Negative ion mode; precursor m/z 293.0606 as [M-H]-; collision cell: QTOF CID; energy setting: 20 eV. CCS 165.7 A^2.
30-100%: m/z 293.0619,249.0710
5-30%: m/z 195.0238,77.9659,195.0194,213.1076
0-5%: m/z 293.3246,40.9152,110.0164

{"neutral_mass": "294.0674", "formula": "C13H14N2O4S", "smiles": "O=C(O)C1CCN(S(=O)(=O)c2c[nH]c3ccccc23)C1"}
